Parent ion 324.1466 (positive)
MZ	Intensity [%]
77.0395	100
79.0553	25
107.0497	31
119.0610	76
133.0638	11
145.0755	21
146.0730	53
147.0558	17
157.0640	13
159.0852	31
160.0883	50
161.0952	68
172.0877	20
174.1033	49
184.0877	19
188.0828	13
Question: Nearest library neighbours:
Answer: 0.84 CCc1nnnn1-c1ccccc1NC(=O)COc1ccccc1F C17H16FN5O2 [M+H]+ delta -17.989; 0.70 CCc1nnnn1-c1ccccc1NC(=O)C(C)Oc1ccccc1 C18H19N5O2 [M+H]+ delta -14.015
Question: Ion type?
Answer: [M+H]+
Question: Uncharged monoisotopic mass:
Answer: 323.1382
Question: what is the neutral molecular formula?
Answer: C17H17N5O2
Question: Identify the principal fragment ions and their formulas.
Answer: 107.0497 C7H7O+; 79.0553 C6H7+; 77.0395 C6H5+
Question: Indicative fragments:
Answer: 77.0395 = phenyl
Question: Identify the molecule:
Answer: N-[2-(5-ethyl-1H-1,2,3,4-tetrazol-1-yl)phenyl]-2-phenoxyacetamide
Question: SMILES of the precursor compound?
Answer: n1(-c2ccccc2NC(=O)COc2ccccc2)nnnc1CC
Question: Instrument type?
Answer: Bruker timsTOF Pro 2
Question: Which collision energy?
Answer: 40 eV
